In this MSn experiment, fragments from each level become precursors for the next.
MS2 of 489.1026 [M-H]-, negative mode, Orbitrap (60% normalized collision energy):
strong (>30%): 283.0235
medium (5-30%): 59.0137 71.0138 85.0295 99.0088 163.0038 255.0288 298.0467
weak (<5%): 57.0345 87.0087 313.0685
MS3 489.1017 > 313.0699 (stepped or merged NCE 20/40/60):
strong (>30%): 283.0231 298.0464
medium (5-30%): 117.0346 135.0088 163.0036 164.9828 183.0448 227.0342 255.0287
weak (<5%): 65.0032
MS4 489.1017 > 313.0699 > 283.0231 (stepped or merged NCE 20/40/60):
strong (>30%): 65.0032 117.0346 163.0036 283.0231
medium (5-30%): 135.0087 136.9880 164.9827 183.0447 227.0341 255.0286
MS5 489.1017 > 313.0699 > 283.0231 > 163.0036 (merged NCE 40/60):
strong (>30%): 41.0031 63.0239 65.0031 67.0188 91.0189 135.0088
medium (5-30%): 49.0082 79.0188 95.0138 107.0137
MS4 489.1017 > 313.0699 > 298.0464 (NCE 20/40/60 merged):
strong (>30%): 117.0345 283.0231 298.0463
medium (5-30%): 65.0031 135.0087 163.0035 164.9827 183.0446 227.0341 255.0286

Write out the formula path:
C23H21O12- -(C6H8O6)-> C17H13O6- -(C2H6)-> C15H7O6-
C23H21O12- -(C6H8O6)-> C17H13O6- -(CH3)-> C16H10O6-
{"formula": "C23H22O12", "np_class": "Shikimates and Phenylpropanoids / Flavonoids / Flavones", "smiles": "COc1ccc(-c2cc(=O)c3c(O)c(OC)c(OC4OC(C(=O)O)C(O)C(O)C4O)cc3o2)cc1", "name": "Comanthoside B"}
